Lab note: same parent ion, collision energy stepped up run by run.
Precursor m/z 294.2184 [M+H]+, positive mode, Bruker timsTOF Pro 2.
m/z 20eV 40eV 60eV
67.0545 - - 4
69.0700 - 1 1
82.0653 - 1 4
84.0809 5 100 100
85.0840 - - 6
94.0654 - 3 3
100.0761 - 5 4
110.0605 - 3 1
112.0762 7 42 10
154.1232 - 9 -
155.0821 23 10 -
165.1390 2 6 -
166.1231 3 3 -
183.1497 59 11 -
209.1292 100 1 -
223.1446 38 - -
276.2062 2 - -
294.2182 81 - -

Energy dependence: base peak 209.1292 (C11H17N2O2+) at low CE -> 84.0809 (C5H10N+) at high CE.
Elemental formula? C16H27N3O2
SMILES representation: O=C(NCC1CC1)C1CCCN(C(=O)NCC2CCC2)C1
